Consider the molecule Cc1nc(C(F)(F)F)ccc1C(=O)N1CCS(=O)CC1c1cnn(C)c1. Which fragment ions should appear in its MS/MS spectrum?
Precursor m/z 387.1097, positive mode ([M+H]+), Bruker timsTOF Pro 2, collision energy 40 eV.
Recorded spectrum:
ms2 = {108.069: (6, "C6H8N2+"), 109.076: (12, "C6H9N2+"), 124.087: (5, "C6H10N3+"), 157.043: (5, "C6H9N2OS+"), 160.037: (15, "C7H5F3N+"), 162.065: (19, "C8H8N3O+"), 175.061: 7, 188.032: (100, "C8H5F3NO+"), 190.048: (25, "C8H7F3NO+"), 197.052: (5, "C9H7F2N2O+"), 217.059: (31, "C9H8F3N2O+"), 231.074: (20, "C10H10F3N2O+")}
Ion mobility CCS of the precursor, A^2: 182.5
